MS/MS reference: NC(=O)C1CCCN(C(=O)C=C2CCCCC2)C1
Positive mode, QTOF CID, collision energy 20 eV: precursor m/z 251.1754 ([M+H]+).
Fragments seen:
MAJOR [30-100%]: 123.081 [C8H11O+], 129.103 [C6H13N2O+], 251.176 [C14H23N2O2+]. MODERATE [5-30%]: 112.076 [C6H10NO+], 234.150 [C14H20NO2+]. MINOR [0-5%]: 95.086 [C7H11+].
